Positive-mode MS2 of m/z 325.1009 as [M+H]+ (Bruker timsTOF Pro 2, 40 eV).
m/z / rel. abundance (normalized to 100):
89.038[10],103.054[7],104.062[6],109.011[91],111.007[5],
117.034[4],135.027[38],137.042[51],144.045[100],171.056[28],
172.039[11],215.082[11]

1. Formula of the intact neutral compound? C18H16N2O2S
2. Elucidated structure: O=C(NCCSc1ccccc1)c1cc2ccccc2c(=O)[nH]1
